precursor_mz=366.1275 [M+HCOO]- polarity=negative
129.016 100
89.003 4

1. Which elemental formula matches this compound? C16H17F2N3O2
2. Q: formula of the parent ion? C17H18F2N3O4-
3. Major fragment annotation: 129.016 C6H3F2O-, 89.003 C6HO-
4. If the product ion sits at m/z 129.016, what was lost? C11H15N3O3
5. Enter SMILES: CC(NC(=O)NCCOc1ccc(F)c(F)c1)c1ccncc1
6. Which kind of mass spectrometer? Bruker timsTOF Pro 2
7. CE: 40 eV
8. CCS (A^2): 187.3
